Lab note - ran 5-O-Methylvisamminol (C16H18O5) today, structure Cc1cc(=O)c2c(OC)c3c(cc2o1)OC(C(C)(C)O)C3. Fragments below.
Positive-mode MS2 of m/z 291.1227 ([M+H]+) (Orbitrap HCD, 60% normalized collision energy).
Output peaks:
mz_values = [59.0490, 151.0389, 161.0597, 176.0470, 189.0547, 190.0625, 191.0704, 201.0547, 202.0626, 204.0418, 205.0497, 217.0498, 218.0576, 219.0655, 233.0810, 243.0655];
intensity_values = [23, 8, 8, 7, 10, 6, 14, 12, 5, 8, 43, 36, 9, 75, 5, 100];
ann = ["C3H7O+", "", "C10H9O2+", "C10H8O3+", "C11H9O3+", "C11H10O3+", "C11H11O3+", "C12H9O3+", "C12H10O3+", "C11H8O4+", "C11H9O4+", "C12H9O4+", "C12H10O4+", "C12H11O4+", "C13H13O4+", "C14H11O4+"]
